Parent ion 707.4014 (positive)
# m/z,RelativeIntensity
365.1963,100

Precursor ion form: [2M+Na]+
What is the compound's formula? C19H26N4O2
Instrument: Bruker timsTOF Pro 2
Energy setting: 20 eV
Collision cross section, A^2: 264.8
